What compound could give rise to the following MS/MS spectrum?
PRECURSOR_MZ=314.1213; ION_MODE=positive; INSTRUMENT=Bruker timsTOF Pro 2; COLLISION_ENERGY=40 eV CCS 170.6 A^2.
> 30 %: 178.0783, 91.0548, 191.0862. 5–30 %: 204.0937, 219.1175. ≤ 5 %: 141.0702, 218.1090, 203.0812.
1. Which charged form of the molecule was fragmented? [M+H]+
2. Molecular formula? C18H19NO2S
3. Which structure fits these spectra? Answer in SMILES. CS(=O)(=O)NCC1CC2c3ccccc3C1c1ccccc12
